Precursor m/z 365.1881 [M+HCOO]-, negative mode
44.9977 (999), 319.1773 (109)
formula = C18H25FN2O2
groups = urea, benzene ring, aryl fluoride
smiles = CC1(C)CC(NC(=O)NCC2(c3ccc(F)cc3)CC2)CCO1
instrument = Orbitrap ID-X
collision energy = 20% (normalized)
